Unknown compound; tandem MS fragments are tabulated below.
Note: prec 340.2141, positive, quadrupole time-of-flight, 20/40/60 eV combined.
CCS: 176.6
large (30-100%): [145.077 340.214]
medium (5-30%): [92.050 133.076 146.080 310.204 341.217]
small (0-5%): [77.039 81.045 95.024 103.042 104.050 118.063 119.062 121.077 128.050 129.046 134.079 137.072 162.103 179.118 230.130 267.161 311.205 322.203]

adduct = [M+H]+
neutral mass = 339.2059
precursor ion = C19H26N5O+
fragments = 310.204 C18H24N5+, 179.118 C10H15N2O+, 145.077 C9H9N2+, 133.076 C8H9N2+, 92.050 C6H6N+
neutral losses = CH2O (formaldehyde) to 310.204
diagnostic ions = 77.039 = phenyl
formula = C19H25N5O
rdbe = 10
groups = secondary amine; benzene ring; imidazole; pyrazole
smiles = CC(C)n1nccc1C1OCCC1NCc1nc2ccccc2n1C
